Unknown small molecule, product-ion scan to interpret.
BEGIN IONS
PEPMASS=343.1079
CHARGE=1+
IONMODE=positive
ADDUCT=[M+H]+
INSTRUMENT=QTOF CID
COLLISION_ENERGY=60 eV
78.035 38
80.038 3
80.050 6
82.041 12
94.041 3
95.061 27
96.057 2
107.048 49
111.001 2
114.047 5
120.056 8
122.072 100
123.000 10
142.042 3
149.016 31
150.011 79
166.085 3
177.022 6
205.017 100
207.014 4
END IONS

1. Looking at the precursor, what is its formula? C16H16ClN6O+
2. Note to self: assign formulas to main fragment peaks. 205.017 C10H6ClN2O+; 177.022 C9H6ClN2+; 122.072 C6H8N3+; 120.056 C6H6N3+; 82.041 C3H4N3+; 80.050 C5H6N+; 80.038 C4H4N2+; 78.035 C5H4N+
3. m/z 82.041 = C3H4N3+
4. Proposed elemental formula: C16H15ClN6O
5. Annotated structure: O=C(NC1(c2nnc[nH]2)CCC1)c1cc(-c2ccccc2Cl)[nH]n1
6. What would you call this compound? 5-(2-chlorophenyl)-N-[1-(4H-1,2,4-triazol-3-yl)cyclobutyl]-1H-pyrazole-3-carboxamide
